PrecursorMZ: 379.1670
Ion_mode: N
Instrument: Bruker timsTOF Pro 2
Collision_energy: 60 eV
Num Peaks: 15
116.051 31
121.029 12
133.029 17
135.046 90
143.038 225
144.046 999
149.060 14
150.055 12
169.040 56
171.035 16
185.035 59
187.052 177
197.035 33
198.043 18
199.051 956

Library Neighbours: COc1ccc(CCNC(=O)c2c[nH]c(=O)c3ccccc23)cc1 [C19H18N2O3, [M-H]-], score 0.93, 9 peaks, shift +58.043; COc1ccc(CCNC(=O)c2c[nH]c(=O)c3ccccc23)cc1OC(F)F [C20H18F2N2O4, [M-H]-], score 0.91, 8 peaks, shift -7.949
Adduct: [M-H]-
Formula: C22H24N2O4
Fragments: 199.051 C11H7N2O2-, 187.052 C10H7N2O2-, 185.035 C10H5N2O2-, 169.040 C10H5N2O-, 144.046 C9H6NO-, 143.038 C9H5NO-, 135.046 C8H7O2-, 116.051 C8H6N-
Smiles: CCOc1ccc(CCNC(=O)c2c[nH]c(=O)c3ccccc23)cc1OCC
Name: N-[2-(3,4-diethoxyphenyl)ethyl]-1-oxo-1,2-dihydroisoquinoline-4-carboxamide
